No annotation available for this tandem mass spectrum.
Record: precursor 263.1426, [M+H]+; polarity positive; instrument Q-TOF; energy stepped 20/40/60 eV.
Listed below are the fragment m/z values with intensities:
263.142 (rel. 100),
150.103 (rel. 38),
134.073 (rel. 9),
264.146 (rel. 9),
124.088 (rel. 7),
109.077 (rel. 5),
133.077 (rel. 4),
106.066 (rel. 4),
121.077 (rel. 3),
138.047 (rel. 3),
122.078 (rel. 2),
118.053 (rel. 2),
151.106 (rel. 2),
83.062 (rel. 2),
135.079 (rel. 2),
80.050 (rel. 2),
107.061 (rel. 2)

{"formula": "C12H15FN6", "groups": "pyrazole, pyrimidine, aryl fluoride", "smiles": "Cc1nn(C)c2c1CC(Nc1cc(F)ncn1)CN2", "name": "N-{1,3-dimethyl-1H,4H,5H,6H,7H-pyrazolo[3,4-b]pyridin-5-yl}-6-fluoropyrimidin-4-amine"}
